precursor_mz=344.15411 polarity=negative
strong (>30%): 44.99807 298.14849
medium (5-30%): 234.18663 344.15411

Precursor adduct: [M+HCOO]-. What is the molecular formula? C15H25NO3S. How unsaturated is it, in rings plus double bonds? 4. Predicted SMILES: C1CCCCC1C(CC)NC(=O)CC1C=CS(=O)(=O)C1. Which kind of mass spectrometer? Orbitrap ID-X. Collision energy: 15% (normalized).
